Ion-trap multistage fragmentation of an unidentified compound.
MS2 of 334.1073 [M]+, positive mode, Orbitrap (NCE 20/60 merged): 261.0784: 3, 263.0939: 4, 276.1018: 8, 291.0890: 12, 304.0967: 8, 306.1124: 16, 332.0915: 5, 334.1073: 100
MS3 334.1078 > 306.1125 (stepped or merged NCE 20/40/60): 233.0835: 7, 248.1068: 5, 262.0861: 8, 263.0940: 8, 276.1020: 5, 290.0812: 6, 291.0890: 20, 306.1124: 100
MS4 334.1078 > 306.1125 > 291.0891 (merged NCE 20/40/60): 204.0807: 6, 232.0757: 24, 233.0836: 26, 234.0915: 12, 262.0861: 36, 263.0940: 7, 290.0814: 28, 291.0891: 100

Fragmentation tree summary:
C20H16NO4+ -(CO)-> C19H16NO3+ -(CH3)-> C18H13NO3+
{"formula": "C20H16NO4+", "smiles": "Cc1c2[n+](cc3c4c(ccc13)OCO4)CCc1cc3c(cc1-2)OCO3", "name": "Corysamine"}
